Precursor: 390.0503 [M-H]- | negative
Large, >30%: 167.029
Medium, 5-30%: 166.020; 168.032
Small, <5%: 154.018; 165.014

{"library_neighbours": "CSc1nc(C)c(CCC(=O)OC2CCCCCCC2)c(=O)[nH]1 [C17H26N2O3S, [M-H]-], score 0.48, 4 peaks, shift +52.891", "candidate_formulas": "C16H14FN5O2S2 (+0.7 ppm), C10H20Cl2N5O5P (-0.9 ppm), C11H20ClF5NO2PS (+3.8 ppm), C18H12F3N3O2S (-6.8 ppm), C13H24Cl2NO4PS (+9.0 ppm); 192 CHNOPSFCl formulas within 10 ppm", "formula": "C16H14FN5O2S2", "smiles": "Cc1nc(SCc2nnc(C(=O)Nc3ccc(F)cc3)s2)nc(O)c1C", "instrument": "Bruker timsTOF Pro 2", "collision_energy": "60 eV", "ccs": "191.6"}
